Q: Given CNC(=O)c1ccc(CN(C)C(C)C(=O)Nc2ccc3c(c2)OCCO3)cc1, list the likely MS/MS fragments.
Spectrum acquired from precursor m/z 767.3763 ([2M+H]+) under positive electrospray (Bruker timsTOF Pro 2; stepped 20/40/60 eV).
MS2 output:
Product m/z	RelativeIntensity
148.076	14
205.134	79
384.192	100
CCS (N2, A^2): 273.1
